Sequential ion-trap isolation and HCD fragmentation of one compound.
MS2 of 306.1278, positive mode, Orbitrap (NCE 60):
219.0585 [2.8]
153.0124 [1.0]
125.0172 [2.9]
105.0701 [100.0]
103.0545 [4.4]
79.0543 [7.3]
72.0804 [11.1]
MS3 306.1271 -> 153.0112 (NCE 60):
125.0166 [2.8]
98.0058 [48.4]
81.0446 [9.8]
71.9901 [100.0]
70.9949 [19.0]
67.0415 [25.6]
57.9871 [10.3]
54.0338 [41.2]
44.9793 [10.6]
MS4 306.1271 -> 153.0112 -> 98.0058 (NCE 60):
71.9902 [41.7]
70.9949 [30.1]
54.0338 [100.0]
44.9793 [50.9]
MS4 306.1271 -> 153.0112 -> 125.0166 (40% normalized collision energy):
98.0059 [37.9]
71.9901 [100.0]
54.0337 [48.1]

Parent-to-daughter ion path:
C15H20N3O2S+ -(C9H15NO)-> C6H5N2OS+ -(C2HNO)-> C4H4NS+
C15H20N3O2S+ -(C9H15NO)-> C6H5N2OS+ -(CO)-> C5H5N2S+
Adduct	[M+H]+
Formula	C15H19N3O2S
Smiles	CNC(=O)Cn1c(CO)cnc1SCc1ccccc1C
